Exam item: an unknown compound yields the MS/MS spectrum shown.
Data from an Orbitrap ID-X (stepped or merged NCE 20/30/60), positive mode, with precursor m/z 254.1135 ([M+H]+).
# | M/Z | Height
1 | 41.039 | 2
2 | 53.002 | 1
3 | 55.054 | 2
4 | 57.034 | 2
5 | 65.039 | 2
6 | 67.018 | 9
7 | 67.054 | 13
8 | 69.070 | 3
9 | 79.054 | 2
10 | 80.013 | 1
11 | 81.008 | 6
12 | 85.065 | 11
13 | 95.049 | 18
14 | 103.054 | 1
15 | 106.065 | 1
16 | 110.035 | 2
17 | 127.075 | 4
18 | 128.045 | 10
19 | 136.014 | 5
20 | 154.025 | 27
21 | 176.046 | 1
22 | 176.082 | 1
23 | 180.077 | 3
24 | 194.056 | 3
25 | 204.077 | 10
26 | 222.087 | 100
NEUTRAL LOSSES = CH4O (methanol) to 222.087
FORMULA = C11H15N3O4
SMILES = COC1(CC(=O)Nc2cc(C(=O)O)[nH]n2)CCC1
NAME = 5-[2-(1-methoxycyclobutyl)acetamido]-1H-pyrazole-3-carboxylic acid
